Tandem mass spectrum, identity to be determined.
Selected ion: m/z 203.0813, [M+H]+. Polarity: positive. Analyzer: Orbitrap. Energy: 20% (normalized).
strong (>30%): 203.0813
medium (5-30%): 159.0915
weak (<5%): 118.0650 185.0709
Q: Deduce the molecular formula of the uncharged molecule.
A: C11H10N2O2
Q: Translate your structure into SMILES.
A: n1c(C)ccn1-c1cccc(C(=O)O)c1
Q: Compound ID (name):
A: 3-(3-methyl-1H-pyrazol-1-yl)benzoic acid
